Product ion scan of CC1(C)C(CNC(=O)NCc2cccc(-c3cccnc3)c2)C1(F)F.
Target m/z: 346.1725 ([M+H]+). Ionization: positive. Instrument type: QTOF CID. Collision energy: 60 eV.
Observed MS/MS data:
(80.050 5)  (81.058 3)  (141.071 4)  (154.066 5)
(155.073 3)  (166.066 3)  (167.074 35)  (168.081 31)
(169.089 100)  (183.093 4)  (185.108 9)  (211.087 83)
